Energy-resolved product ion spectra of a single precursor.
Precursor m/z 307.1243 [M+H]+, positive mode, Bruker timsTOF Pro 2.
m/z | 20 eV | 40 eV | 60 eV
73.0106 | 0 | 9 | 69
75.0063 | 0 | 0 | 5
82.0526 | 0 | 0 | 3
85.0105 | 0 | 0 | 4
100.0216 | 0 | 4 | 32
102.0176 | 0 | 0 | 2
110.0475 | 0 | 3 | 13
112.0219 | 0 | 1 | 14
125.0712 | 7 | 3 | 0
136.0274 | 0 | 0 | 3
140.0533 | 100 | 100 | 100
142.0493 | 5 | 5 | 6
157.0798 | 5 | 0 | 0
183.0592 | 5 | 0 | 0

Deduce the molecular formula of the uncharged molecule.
C14H18N4O2S
Assigned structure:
COc1ncccc1NC(=O)NC(C)(C)c1ncc(C)s1
